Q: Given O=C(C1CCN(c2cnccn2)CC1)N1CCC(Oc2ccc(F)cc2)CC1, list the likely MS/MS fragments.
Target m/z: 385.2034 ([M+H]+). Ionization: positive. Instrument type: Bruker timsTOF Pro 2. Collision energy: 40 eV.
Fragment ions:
84.082(7) = C5H10N+|96.056(2)|108.056(100) = C5H6N3+|122.072(2)|134.072(16)|146.072(4) = C8H8N3+|160.088(6)|162.103(92)|172.088(10)|190.098(93)|196.114(10) = C11H15FNO+|290.156(3) = C17H21FNO2+|385.204(4) = C21H26FN4O2+.
Collision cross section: 198.1
